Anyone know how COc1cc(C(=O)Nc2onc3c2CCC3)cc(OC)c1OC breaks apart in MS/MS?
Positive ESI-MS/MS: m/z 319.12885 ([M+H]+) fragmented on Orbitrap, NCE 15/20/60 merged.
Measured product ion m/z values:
195.06510 100 C10H11O4+
319.12837 23 C16H19N2O5+
108.04426 22 C6H6NO+
152.04674 16 C8H8O3+
139.07532 10 C8H11O2+
124.05179 8 C7H8O2+
79.05411 8
81.03340 7
